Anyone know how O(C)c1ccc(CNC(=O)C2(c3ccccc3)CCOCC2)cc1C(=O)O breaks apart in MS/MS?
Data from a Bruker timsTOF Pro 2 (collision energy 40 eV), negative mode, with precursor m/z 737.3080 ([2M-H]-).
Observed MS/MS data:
368.151 ... 100 "C21H22NO5-"
324.159 ... 10 "C20H22NO3-"
294.149 ... 40 "C19H20NO2-"
251.146 ... 3
246.113 ... 3 "C14H16NO3-"
204.104 ... 17 "C12H14NO2-"
162.057 ... 6 "C9H8NO2-"
161.096 ... 6 "C11H13O-"
119.050 ... 24 "C8H7O-"
CCS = 260.2
